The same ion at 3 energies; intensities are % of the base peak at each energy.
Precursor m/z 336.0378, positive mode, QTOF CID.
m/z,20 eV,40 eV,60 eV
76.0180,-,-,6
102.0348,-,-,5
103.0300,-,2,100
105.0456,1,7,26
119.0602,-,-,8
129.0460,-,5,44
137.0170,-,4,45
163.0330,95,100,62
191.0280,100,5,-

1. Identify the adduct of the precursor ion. [M+H]+
2. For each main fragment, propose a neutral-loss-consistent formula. 191.0280 C9H7N2OS+, 163.0330 C8H7N2S+, 137.0170 C6H5N2S+
3. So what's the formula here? C15H11ClFN3OS
4. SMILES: N#Cc1ccnc(SC(C)C(=O)Nc2cc(Cl)ccc2F)c1
5. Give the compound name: N-(5-chloro-2-fluorophenyl)-2-[(4-cyanopyridin-2-yl)sulfanyl]propanamide
